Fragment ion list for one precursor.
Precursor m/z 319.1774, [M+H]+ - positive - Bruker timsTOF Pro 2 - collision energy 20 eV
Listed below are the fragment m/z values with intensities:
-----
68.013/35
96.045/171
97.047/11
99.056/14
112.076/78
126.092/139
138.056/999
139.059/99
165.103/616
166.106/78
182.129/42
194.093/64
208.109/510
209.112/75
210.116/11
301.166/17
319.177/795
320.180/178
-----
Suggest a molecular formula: C16H22N4O3. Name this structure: 3-ethyl-5-methyl-N-[(1S,3R)-3-[(5-methyl-1,3,4-oxadiazol-2-yl)methyl]cyclopentyl]-1,2-oxazole-4-carboxamide. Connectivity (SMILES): c1(CC2CCC(NC(=O)c3c(CC)noc3C)C2)nnc(C)o1.
